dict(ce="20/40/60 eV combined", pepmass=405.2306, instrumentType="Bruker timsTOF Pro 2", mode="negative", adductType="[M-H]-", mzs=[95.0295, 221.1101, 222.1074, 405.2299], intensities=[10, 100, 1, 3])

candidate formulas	C21H31FN4O3 (-0.4 ppm), C21H39FO2S2 (+0.8 ppm), C17H35N4O5P (+8.3 ppm); 57 CHNOPSFCl formulas within 10 ppm
formula	C21H31FN4O3
precursor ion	C21H30FN4O3-
fragments	221.1101 C12H14FN2O-, 95.0295 C6H4F-
groups	amide; tertiary amine; urea; benzene ring; piperidine; morpholine; aryl fluoride
smiles	CC(C)(CNC(=O)N1CCC(NC(=O)c2ccc(F)cc2)CC1)N1CCOCC1
